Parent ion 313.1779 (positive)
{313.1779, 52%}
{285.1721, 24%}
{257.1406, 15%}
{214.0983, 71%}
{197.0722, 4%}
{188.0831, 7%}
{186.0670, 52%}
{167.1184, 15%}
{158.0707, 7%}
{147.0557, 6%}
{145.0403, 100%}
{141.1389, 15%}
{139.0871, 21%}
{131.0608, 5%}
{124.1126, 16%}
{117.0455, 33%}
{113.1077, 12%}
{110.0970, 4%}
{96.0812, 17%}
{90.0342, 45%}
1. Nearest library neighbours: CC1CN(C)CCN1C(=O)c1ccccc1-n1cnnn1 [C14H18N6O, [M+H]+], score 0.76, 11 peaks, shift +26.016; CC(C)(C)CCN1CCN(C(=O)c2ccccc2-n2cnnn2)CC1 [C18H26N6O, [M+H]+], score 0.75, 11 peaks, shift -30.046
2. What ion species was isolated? [M+H]+
3. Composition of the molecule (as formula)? C16H20N6O
4. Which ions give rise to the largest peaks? 167.1184 C9H15N2O+; 141.1389 C8H17N2+; 139.0871 C7H11N2O+; 124.1126 C8H14N+; 113.1077 C6H13N2+; 110.0970 C7H12N+; 96.0812 C6H10N+; 90.0342 C6H4N+
5. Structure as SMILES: O=C(c1ccccc1-n1cnnn1)N1CCC(N2CCCC2)C1
6. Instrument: Bruker timsTOF Pro 2
7. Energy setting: 20/40/60 eV combined
8. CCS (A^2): 165.1
